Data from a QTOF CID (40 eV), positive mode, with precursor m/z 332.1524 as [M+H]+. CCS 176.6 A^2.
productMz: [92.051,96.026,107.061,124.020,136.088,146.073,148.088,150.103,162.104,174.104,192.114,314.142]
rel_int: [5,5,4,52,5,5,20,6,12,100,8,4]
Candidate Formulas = C16H18FN5O2 (+2.0 ppm), C15H22FNO6 (+6.1 ppm), C12H27Cl2N3O3 (+6.6 ppm), C11H21N7O3S (+7.4 ppm); 45 CHNOPSFCl formulas within 10 ppm
Formula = C16H18FN5O2
Precursor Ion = C16H19FN5O2+
Fragments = 314.142 C16H17FN5O+; 124.020 C6H3FNO+; 96.026 C5H3FN+
Smiles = O=C(NCC1CCC(c2nc(C3CC3)n[nH]2)O1)c1ccncc1F
Name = N-{[(2R,5S)-5-(3-cyclopropyl-1H-1,2,4-triazol-5-yl)oxolan-2-yl]methyl}-3-fluoropyridine-4-carboxamide
